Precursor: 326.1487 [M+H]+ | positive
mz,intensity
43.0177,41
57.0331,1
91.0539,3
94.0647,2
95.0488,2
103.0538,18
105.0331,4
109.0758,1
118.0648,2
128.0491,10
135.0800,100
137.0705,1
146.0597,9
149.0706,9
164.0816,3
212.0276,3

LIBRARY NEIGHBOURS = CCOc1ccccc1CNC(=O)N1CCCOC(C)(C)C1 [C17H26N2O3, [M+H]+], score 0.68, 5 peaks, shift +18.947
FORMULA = C18H19N3O3
SMILES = COC(C)(c1ccccc1)c1nc(-c2ccc(C)n(C)c2=O)no1
INSTRUMENT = Orbitrap ID-X
COLLISION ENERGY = NCE 60%
